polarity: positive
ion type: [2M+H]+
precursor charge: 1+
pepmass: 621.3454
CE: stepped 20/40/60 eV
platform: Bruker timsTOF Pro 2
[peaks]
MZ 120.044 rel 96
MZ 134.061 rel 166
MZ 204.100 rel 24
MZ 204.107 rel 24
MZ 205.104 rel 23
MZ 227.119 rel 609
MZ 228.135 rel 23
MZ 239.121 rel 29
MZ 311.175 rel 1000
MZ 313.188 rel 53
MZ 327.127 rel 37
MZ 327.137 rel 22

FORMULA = C19H22N2O2
SMILES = CN(C(=O)c1cccc(NC2CCOCC2)c1)c1ccccc1
